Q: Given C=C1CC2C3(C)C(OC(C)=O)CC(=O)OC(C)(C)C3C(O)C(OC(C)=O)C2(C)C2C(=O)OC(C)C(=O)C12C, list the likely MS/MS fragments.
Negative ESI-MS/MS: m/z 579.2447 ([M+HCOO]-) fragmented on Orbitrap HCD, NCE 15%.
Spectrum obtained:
m/z	Relative intensity (%)	label
44.9978	60	CHO2-
59.0135	99	C2H3O2-
431.2062	16	C24H31O7-
433.2209	17	C24H33O7-
473.2165	38	C26H33O8-
475.2315	21	C26H35O8-
491.2271	30	C26H35O9-
533.2385	100	C28H37O10-
579.2438	43
